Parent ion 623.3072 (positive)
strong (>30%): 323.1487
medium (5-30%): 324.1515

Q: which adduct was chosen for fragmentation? [2M+Na]+. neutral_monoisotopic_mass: 300.1586. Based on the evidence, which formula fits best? C16H20N4O2. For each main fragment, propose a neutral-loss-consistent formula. 323.1487 C16H20N4NaO2+. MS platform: Bruker timsTOF Pro 2. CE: 60 eV. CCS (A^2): 252.6.
